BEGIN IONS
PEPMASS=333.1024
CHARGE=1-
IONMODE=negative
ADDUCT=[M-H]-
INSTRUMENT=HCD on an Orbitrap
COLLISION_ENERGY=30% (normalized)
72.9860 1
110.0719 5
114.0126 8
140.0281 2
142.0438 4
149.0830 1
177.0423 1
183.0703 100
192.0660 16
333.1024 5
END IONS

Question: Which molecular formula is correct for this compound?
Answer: C15H18N4O3S
Question: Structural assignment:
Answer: COc1ccc(C(=O)N2CCN(c3nnc(C)s3)CC2)c(O)c1
